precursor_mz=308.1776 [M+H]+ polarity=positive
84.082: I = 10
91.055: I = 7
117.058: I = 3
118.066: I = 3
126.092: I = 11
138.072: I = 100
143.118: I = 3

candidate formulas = C18H26ClNO (+0.1 ppm), C9H22FN9S (+0.1 ppm), C17H26NO2P (+0.7 ppm), C16H22FN3O2 (+2.3 ppm), C9H19F2N9O (+7.4 ppm); 15 CHNOPSFCl formulas within 10 ppm
formula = C16H22FN3O2
fragments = 138.072 C8H9FN+; 126.092 C7H12NO+; 84.082 C5H10N+
diagnostic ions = 84.082 = tetrahydropyridinium (piperidine type)
groups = amide, aniline nitrogen, benzene ring, piperidine, aryl fluoride
smiles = CC(=O)N1CCC(NC(=O)CNc2cccc(C)c2F)CC1
instrument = Bruker timsTOF Pro 2
collision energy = 40 eV
ccs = 169.0
